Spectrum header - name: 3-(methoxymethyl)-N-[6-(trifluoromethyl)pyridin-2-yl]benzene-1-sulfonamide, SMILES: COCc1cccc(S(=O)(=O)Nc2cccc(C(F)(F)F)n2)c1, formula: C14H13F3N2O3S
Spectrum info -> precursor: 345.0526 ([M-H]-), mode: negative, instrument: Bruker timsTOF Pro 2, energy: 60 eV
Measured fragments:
strong (>30%): 91.030 [C5H3N2-] 159.018 [C6H2F3N2-] 161.033 [C6H4F3N2-]
medium (5-30%): 229.058 248.057 249.066 314.035 [C13H9F3N2O2S-]
weak (<5%): 68.995 [CF3-] 209.052
